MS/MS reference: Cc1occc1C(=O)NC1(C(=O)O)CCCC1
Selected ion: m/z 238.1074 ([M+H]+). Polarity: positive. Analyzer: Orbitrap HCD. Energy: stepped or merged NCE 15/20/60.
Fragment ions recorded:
#m/e	RA	assignment
109.0284	100	C6H5O2+
84.0807	39	C5H10N+
192.1020	17	C11H14NO2+
238.1076	10	C12H16NO4+
43.0179	7	C2H3O+
220.0971	4	C12H14NO3+
53.0385	4	C4H5+
